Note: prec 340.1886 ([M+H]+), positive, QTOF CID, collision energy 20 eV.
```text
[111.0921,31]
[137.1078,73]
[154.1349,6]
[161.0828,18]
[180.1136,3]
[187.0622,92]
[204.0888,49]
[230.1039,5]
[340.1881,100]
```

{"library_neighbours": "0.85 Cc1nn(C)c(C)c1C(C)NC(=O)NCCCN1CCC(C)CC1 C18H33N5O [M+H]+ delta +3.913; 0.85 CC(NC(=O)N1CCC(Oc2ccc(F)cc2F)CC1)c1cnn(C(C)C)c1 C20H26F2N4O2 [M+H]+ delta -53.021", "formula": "C17H21N7O", "fragments": "204.0888 C9H10N5O+; 187.0622 C9H7N4O+; 161.0828 C8H9N4+; 137.1078 C8H13N2+; 111.0921 C6H11N2+", "smiles": "Cc1nn(C)c(C)c1C(C)NC(=O)Nc1ccc(-n2cccn2)nc1"}
